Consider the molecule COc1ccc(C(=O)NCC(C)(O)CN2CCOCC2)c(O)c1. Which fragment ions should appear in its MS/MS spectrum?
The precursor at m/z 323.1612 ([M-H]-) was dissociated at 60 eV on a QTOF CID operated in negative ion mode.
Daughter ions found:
-----
80.0268 19.2
91.0188 17.9
105.0217 4.8
108.0218 100.0
121.0302 3.2
123.0450 3.3
133.0172 12.8
135.0088 32.6
136.0167 85.1
137.0482 21.7
148.0403 6.3
151.0273 6.0
164.0353 22.4
165.0433 15.3
166.0515 2.6
-----
CCS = 179.7
